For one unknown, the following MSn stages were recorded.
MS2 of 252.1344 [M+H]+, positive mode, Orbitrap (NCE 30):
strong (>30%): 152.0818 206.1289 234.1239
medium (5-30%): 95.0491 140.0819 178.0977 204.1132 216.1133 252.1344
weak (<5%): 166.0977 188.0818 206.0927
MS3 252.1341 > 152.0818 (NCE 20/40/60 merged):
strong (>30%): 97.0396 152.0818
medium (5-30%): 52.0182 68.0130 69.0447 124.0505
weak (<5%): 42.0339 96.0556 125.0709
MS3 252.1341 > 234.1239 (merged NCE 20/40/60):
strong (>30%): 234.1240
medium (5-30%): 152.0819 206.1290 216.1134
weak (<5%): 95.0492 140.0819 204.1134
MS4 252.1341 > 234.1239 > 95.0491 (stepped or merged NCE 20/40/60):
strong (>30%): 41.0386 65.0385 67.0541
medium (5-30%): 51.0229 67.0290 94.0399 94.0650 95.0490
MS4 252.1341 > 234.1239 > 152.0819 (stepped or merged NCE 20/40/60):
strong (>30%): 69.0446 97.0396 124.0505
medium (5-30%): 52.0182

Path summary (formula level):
C12H18N3O3+ -(C5H8O2)-> C7H10N3O+
C12H18N3O3+ -(H2O)-> C12H16N3O2+ -(C6H9N3O)-> C6H7O+
C12H18N3O3+ -(H2O)-> C12H16N3O2+ -(C5H6O)-> C7H10N3O+
formula: C12H17N3O3
smiles: CCn1ccnc(N2CCC(C(=O)O)CC2)c1=O
